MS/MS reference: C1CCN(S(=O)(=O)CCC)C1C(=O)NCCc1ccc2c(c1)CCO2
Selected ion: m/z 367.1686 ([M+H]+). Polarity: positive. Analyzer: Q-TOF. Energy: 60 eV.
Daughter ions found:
70.066 (100) <C4H8N+>
91.055 (30) <C7H7+>
107.050 (12) <C7H7O+>
117.071 (8) <C9H9+>
119.087 (15) <C9H11+>
128.063 (13) <C10H8+>
132.058 (15) <C9H8O+>
147.082 (48) <C10H11O+>
Collision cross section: 184.7
